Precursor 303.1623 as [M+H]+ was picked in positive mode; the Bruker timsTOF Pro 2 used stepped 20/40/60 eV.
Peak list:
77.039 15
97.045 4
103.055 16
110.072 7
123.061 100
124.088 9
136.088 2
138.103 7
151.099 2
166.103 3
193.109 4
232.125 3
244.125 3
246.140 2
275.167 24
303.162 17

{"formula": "C16H19FN4O", "smiles": "Cc1ccc(F)cc1CN1CCN(c2cnn(C)c2)C(=O)C1"}
